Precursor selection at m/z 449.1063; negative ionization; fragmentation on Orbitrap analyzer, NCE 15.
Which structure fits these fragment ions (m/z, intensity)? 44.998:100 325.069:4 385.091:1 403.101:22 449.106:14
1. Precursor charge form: [M+HCOO]-
2. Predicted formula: C21H21FO5S
3. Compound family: Organooxygen compounds / Carbohydrates and carbohydrate conjugates
4. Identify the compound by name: Ipragliflozin
5. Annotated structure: OCC1OC(c2ccc(F)c(Cc3cc4ccccc4s3)c2)C(O)C(O)C1O
